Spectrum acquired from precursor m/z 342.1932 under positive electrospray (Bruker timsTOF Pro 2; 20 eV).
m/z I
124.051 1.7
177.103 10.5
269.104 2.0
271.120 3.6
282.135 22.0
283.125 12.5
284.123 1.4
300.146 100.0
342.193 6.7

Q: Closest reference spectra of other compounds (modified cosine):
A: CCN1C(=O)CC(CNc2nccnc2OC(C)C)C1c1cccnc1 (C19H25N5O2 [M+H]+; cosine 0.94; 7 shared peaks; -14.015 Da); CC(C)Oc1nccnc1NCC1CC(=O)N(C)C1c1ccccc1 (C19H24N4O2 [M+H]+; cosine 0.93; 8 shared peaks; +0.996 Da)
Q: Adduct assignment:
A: [M+H]+
Q: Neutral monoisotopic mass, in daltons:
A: 341.1852
Q: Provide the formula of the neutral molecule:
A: C18H23N5O2
Q: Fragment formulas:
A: 300.146 C15H18N5O2+; 282.135 C15H16N5O+; 177.103 C10H13N2O+
Q: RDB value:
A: 10
Q: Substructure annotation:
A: lactam, pyridine
Q: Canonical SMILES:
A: CC(C)Oc1nccnc1NCC1CC(=O)N(C)C1c1cccnc1
Q: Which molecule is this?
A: (4S,5R)-1-methyl-4-({[3-(propan-2-yloxy)pyrazin-2-yl]amino}methyl)-5-(pyridin-3-yl)pyrrolidin-2-one
